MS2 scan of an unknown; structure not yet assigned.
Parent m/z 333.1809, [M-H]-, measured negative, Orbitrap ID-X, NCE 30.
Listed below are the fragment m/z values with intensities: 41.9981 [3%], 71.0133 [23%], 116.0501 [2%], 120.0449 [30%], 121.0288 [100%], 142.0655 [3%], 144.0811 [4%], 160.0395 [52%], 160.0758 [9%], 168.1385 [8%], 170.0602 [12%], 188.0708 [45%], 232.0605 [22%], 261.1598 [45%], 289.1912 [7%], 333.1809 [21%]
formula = C18H26N2O4
groups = carboxylic acid; amide; benzene ring
smiles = CCCN(CCC)C(=O)C(CCC(=O)O)NC(=O)c1ccccc1
name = proglumide
